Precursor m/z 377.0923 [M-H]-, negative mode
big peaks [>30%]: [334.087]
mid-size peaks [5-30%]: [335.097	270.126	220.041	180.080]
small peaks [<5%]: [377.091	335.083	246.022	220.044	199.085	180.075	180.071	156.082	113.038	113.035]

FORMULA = C16H18N4O5S
FRAGMENTS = 335.097 C15H17N3O4S-, 334.087 C15H16N3O4S-, 113.035 C4H5N2O2-
NAME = N-[3-(carbamoylamino)-3-oxopropyl]-1-(4-methylbenzenesulfonyl)-1H-pyrrole-3-carboxamide
SMILES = Cc1ccc(S(=O)(=O)n2ccc(C(=O)NCCC(=O)NC(N)=O)c2)cc1
INSTRUMENT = Bruker timsTOF Pro 2
COLLISION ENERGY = 20 eV
CCS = 185.8
